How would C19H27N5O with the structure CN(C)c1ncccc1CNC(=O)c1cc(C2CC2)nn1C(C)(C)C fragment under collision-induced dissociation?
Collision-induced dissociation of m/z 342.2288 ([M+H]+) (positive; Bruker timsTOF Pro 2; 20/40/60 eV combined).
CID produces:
    135.092; 100
    92.050; 36
    123.092; 34
    342.229; 23
    135.056; 17
    164.083; 8
    191.118; 3
    94.065; 2
    65.039; 2
